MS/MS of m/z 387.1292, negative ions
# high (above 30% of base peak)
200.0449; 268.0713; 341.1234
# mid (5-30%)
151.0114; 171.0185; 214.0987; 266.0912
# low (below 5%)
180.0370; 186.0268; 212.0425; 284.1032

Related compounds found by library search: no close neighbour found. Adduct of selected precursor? [M+HCOO]-. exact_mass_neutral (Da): 342.1304. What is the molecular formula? C15H17F3N4O2. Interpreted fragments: 341.1234 C15H16F3N4O2-; 268.0713 C12H9F3N3O-; 200.0449 C8H5F3N3-. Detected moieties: amide, alcohol, nitrile, pyridine, piperidine, trifluoromethyl. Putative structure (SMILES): CNC(=O)CC1(O)CCCN(c2nc(C(F)(F)F)ccc2C#N)C1. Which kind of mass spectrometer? Bruker timsTOF Pro 2. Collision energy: stepped 20/40/60 eV. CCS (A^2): 181.4.
